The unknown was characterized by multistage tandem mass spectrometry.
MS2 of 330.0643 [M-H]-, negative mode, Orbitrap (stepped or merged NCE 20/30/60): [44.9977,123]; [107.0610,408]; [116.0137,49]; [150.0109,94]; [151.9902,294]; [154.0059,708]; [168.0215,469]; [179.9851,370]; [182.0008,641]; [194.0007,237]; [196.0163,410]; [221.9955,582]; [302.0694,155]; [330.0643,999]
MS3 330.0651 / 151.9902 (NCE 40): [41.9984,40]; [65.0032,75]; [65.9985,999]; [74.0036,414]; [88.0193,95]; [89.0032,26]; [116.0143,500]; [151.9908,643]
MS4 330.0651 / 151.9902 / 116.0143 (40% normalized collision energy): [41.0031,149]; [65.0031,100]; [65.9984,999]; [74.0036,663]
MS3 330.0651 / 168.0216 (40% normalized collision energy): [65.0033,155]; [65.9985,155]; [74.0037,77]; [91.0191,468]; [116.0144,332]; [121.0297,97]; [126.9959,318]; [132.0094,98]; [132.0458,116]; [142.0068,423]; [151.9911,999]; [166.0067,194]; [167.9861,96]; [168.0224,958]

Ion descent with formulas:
C16H13ClN3O3-, minus C9H10N2O2 gives C7H3ClNO-, minus ClH gives C7H2NO-
C16H13ClN3O3-, minus C8H6N2O2 gives C8H7ClNO-
- Anyone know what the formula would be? C16H14ClN3O3
- Annotated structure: Cc1ccncc1NC(=O)CN1C(=O)COc2ccc(Cl)cc21
